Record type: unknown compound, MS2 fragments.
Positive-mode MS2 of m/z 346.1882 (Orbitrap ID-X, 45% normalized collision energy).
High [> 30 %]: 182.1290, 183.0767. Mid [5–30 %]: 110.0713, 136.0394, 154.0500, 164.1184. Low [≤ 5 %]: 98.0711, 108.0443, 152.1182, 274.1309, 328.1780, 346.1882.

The [M+H]+ assignment implies a neutral mass of 346.1882 - 1.0073 = 345.1809 Da.
The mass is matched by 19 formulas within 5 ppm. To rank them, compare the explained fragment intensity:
C14H24FN5O4 -0.9 ppm, 100%
C15H28N3O4P -2.4 ppm, 100%
C17H23N5O3 +2.4 ppm, 100%
C16H28ClN3O3 -2.9 ppm, 97%
Candidate C17H23N5O3 preferred (+2.4 ppm, RDBE 9); candidates such as C14H24FN5O4 achieve the same coverage only with more heteroatom kinds.
Explaining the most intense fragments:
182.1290 C9H16N3O+, loss of C8H8N2O2
164.1184 C9H14N3+, loss of C8H10N2O3
136.0394 C7H6NO2+, loss of C10H18N4O
110.0713 C5H8N3+, loss of C12H16N2O3
Possible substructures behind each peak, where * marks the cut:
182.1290 *Nc1cc(C2CCCOC2)nn1C
Match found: C17H23N5O3 / Cc1nn(C)c(=O)c(C(=O)Nc2cc(C3CCCOC3)nn2C)c1C
